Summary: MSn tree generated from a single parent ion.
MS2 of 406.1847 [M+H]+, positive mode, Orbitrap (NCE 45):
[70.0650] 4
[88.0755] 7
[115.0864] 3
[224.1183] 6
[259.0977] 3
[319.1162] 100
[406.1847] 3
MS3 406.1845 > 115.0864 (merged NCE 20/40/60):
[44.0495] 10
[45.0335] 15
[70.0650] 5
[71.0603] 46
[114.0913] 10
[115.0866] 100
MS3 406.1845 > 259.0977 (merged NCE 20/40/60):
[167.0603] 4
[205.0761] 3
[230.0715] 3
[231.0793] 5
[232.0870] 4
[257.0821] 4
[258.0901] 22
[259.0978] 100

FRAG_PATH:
C20H23F3N5O+ -(C15H12F3N3)-> C5H11N2O+
Q: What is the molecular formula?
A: C20H22F3N5O
Q: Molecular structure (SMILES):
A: Cc1cc(N2CCN(CCO)CC2)n2nc(C(F)(F)F)c(-c3ccccc3)c2n1
